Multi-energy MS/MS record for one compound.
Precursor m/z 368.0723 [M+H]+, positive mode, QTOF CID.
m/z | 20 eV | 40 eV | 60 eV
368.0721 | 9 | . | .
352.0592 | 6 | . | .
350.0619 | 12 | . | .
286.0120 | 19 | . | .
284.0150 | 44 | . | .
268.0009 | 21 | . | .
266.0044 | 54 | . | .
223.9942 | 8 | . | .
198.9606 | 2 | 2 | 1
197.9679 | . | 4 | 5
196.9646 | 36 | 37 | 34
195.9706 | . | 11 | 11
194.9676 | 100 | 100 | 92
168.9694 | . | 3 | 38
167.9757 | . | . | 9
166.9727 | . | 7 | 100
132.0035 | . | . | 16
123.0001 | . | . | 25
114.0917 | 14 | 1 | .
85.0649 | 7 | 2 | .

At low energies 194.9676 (C9H4ClOS+) dominates the spectrum; 166.9727 (C8H4ClS+) does so at high energies.
- Note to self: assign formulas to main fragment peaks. 350.0619 C17H17ClNO3S+; 284.0150 C12H11ClNO3S+; 266.0044 C12H9ClNO2S+; 194.9676 C9H4ClOS+; 166.9727 C8H4ClS+; 132.0035 C8H4S+; 114.0917 C6H12NO+
- Molecular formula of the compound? C17H18ClNO4S
- State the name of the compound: 3-[1-(3-chloro-1-benzothiophen-2-yl)-N-(oxan-4-yl)formamido]propanoic acid
- Structure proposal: O=C(O)CCN(C(=O)c1sc2ccccc2c1Cl)C1CCOCC1
